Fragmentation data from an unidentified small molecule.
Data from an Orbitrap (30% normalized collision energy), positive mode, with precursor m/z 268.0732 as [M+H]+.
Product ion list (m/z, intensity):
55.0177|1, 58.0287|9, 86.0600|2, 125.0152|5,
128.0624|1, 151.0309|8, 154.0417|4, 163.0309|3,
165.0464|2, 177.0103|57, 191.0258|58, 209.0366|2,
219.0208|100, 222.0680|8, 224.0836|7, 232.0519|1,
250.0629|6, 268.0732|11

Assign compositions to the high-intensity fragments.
250.0629 C13H13ClNO2+; 224.0836 C12H15ClNO+; 222.0680 C12H13ClNO+; 219.0208 C12H8ClO2+; 191.0258 C11H8ClO+; 177.0103 C10H6ClO+; 151.0309 C9H8Cl+; 58.0287 C2H4NO+
Do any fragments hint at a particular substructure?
125.0152 = chlorobenzyl
Deduce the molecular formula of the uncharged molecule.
C13H14ClNO3
Structure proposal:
c1c(Cl)cccc1C1C(C(=O)O)CCC(=O)N1C
